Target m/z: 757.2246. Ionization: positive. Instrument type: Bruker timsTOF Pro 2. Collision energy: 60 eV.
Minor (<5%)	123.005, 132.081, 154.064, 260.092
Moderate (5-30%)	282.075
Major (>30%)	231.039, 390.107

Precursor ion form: [2M+Na]+
Empirical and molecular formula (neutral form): C19H17N3O5
Translate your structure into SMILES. O=C(O)C1Cc2ccccc2CN1C(=O)CCc1nc(-c2ccco2)no1
